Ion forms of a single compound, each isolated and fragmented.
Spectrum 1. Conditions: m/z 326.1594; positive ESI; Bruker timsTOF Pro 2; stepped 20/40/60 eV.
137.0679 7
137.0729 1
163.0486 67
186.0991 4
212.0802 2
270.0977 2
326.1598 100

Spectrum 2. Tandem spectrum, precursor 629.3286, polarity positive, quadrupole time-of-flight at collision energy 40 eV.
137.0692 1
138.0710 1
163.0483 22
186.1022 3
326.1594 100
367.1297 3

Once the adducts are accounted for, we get 303.1702 from 326.1594 as [M+Na]+; 303.1697 from 629.3286 as [2M+Na]+.
FORMULA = C15H21N5O2
FRAGMENTS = from the [2M+Na]+ precursor, 326.1594 C15H21N5NaO2+, 186.1022 C11H12N3+, 163.0483 C6H8N2NaO2+
SMILES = O=C(Nc1cc(C#N)cn1C(C)(C)C)NC1CCCNC1=O
